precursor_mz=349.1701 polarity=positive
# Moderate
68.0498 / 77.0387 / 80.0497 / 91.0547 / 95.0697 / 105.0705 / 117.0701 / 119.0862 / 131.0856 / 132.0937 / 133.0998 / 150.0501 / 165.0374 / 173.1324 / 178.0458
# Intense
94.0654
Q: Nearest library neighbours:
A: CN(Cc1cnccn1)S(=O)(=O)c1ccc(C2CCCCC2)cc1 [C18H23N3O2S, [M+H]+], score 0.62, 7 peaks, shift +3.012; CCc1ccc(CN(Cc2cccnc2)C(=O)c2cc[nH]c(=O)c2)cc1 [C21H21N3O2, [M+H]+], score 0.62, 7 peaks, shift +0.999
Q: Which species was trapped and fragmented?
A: [M+H]+
Q: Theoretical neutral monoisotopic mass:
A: 348.1620
Q: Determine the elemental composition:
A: C17H24N4O2S
Q: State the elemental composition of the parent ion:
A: C17H25N4O2S+
Q: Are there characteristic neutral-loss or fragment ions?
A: 77.0387 = phenyl
Q: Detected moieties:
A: sulfone, benzene ring
Q: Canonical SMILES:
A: C1(n2nnnc2C(C)S(=O)(=O)c2cc(C(C)(C)C)ccc2C)CC1
Q: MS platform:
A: Bruker timsTOF Pro 2
Q: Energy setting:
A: 60 eV
Q: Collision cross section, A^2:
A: 181.4
